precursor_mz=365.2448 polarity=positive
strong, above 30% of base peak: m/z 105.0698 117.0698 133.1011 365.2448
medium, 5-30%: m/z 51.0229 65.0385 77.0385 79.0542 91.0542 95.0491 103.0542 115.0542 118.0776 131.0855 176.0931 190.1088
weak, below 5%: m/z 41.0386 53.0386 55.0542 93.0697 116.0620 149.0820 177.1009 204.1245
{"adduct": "[M+H]+", "candidate_formulas": "C21H28N6 (-0.1 ppm), C17H33FN2O5 (+0.5 ppm), C18H37O5P (-0.9 ppm), C20H32N2O4 (+3.6 ppm), C20H32F4O (-3.9 ppm); 13 CHNOPSFCl formulas within 5 ppm", "formula": "C21H28N6", "groups": "tertiary amine, benzene ring, piperazine", "smiles": "CCc1nnc2cc(N3CCN(Cc4ccc(C(C)C)cc4)CC3)cnn12", "instrument": "Orbitrap ID-X, MSn scans merged into one pseudo-MS2", "collision_energy": "stepped or merged NCE 20/40/45/60"}
